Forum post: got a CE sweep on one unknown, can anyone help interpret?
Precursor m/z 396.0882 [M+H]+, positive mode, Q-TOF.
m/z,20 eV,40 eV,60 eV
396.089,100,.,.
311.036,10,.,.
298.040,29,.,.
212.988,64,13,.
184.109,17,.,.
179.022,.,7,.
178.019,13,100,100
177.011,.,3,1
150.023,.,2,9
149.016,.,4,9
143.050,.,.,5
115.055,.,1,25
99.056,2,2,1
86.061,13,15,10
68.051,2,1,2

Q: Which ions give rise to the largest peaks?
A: 298.040 C14H14Cl2NO2+; 212.988 C10H7Cl2O+; 184.109 C8H14N3O2+; 115.055 C9H7+; 86.061 C4H8NO+
Q: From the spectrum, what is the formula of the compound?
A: C18H19Cl2N3O3
Q: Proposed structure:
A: CCc1nnc(C2CC(O)CN2C(=O)C2CC2c2cccc(Cl)c2Cl)o1
